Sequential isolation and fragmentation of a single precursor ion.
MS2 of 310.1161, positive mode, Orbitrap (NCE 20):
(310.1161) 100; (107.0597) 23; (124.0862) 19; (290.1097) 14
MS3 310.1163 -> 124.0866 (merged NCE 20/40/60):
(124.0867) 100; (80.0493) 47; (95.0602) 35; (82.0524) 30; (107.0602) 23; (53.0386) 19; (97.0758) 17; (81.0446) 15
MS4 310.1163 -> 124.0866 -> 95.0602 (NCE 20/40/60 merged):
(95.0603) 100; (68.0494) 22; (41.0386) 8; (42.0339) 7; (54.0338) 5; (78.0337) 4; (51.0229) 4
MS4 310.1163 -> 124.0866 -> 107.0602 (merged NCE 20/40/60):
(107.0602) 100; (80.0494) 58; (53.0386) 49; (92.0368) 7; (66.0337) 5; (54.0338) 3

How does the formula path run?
C15H15F3N3O+ -(C9H5F3O)-> C6H10N3+ -(CH3N)-> C5H7N2+
C15H15F3N3O+ -(C9H5F3O)-> C6H10N3+ -(H3N)-> C6H7N2+
- Which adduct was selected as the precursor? [M+H]+
- So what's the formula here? C15H14F3N3O
- Assigned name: 1-{1H,4H,5H,6H,7H-IMIDAZO[4,5-C]PYRIDIN-5-YL}-2-[3-(TRIFLUOROMETHYL)PHENYL]ETHAN-1-ONE
- Candidate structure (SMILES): O=C(Cc1cccc(C(F)(F)F)c1)N1CCc2nc[nH]c2C1
